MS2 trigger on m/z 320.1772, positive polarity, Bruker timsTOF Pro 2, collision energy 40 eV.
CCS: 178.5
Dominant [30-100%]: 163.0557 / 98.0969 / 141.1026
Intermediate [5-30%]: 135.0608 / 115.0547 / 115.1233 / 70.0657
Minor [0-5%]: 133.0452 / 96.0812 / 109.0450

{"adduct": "[M+H]+", "neutral_mass": "319.1696", "precursor_ion": "C17H23FN3O2+", "fragments": "163.0557 C10H8FO+, 141.1026 C7H13N2O+, 135.0608 C9H8F+, 115.0547 C9H7+, 98.0969 C6H12N+", "diagnostic_ions": "109.0450 = fluorobenzyl", "formula": "C17H22FN3O2", "rdbe": "8", "groups": "tertiary amine, urea, benzene ring, piperidine, furan, aryl fluoride", "smiles": "CC(NC(=O)NC1CCN(C)CC1)c1cc2cc(F)ccc2o1"}
